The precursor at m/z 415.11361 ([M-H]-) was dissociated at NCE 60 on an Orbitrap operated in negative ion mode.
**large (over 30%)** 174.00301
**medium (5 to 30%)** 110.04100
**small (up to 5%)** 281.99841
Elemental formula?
C21H21FN2O4S
Translate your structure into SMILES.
Fc1ccc(S(=O)(=O)NC2CCc3c(c4ccccc4n3CCC(=O)O)C2)cc1
Identity:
Ramatroban
